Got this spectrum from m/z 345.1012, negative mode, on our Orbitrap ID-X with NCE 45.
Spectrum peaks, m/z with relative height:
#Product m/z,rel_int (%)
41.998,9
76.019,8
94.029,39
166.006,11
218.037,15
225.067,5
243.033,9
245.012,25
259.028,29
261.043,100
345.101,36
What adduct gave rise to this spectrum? [M-H]-. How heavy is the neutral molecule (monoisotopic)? 346.1084. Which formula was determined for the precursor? C18H18ClN2O3-. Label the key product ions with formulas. 261.043 C13H10ClN2O2-, 259.028 C13H8ClN2O2-, 245.012 C12H6ClN2O2-, 166.006 C8H5ClNO-, 94.029 C5H4NO-. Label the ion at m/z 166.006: C8H5ClNO-. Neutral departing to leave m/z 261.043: C5H8O. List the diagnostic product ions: 41.998 = cyanate. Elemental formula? C18H19ClN2O3. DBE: 10. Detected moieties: amide; benzene ring; pyridine; aryl chloride. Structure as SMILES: Cc1ccc(Cl)cc1NC(=O)c1ccc(OC2CCOCC2)nc1.
